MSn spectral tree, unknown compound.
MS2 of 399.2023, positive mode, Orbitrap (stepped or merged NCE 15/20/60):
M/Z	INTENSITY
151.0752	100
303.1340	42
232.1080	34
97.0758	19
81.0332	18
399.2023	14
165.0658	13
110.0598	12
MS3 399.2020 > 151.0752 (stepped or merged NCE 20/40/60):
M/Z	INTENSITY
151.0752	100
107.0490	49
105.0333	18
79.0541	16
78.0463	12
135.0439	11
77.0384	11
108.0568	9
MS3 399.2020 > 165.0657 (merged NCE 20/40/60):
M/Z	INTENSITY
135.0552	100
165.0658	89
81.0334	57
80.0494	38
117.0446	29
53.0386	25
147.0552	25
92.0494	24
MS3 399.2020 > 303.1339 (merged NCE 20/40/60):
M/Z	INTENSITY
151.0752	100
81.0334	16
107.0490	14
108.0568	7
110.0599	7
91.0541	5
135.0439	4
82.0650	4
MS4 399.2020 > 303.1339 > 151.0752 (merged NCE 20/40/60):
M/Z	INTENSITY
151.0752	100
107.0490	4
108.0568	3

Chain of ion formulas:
C21H27N4O4+ -(C12H16N4O2)-> C9H11O2+
C21H27N4O4+ -(C13H18N2O2)-> C8H9N2O2+
C21H27N4O4+ -(C5H8N2)-> C16H19N2O4+ -(C7H8N2O2)-> C9H11O2+
1. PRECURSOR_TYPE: [M+H]+
2. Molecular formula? C21H26N4O4
3. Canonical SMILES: COc1ccc(CNC(=O)NCC(c2ccco2)n2nc(C)cc2C)cc1OC
